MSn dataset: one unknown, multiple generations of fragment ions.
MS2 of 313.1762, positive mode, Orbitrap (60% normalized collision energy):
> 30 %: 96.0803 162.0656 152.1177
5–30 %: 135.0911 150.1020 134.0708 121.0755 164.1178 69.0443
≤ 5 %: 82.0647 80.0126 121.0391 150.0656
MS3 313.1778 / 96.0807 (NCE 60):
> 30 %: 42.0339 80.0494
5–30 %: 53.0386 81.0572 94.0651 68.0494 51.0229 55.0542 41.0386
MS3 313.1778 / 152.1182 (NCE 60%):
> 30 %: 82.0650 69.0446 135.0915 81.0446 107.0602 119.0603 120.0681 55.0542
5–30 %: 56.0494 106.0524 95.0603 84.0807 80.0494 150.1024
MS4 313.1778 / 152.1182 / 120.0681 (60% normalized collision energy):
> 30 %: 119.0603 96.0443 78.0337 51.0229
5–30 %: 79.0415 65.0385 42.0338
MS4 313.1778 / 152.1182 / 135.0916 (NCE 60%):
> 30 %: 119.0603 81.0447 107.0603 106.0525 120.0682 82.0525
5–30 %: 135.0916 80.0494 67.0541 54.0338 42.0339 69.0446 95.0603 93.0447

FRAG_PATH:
C16H21N6O+, minus C10H11N5O gives C6H10N+
C16H21N6O+, minus C8H7N3O gives C8H14N3+, minus CH6N gives C7H8N2+
C16H21N6O+, minus C8H7N3O gives C8H14N3+, minus H3N gives C8H11N2+
{"adduct": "[M+H]+", "formula": "C16H20N6O", "smiles": "COc1ccc2[nH]c(CN3CCC(c4ncc[nH]4)CC3)nc2n1"}
